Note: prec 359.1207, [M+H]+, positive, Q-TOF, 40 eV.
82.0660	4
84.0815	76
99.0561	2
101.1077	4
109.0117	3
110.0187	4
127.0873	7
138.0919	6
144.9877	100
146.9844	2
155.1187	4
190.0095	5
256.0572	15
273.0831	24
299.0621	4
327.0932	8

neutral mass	358.1118
formula	C16H23ClN2O3S
precursor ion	C16H24ClN2O3S+
fragments	273.0831 C12H18ClN2OS+; 144.9877 C6H6ClS+; 84.0815 C5H10N+
diagnostic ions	84.0815 = tetrahydropyridinium (piperidine type)
smiles	COCCC(=O)N1CCC(NC(=O)C(C)c2ccc(Cl)s2)CC1
name	2-(5-chlorothiophen-2-yl)-N-[1-(3-methoxypropanoyl)piperidin-4-yl]propanamide
